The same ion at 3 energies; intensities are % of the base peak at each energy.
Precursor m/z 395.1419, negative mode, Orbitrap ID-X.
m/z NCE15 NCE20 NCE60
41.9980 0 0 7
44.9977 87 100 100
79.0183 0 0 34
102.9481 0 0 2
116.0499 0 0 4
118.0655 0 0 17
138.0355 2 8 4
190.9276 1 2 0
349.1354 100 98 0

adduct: [M+HCOO]-
fragments: 349.1354 C21H18FN2O2-, 118.0655 C8H8N-, 79.0183 C5H3O-
formula: C21H19FN2O2
smiles: O=C(NCC(c1ccco1)N1CCc2ccccc21)c1cccc(F)c1
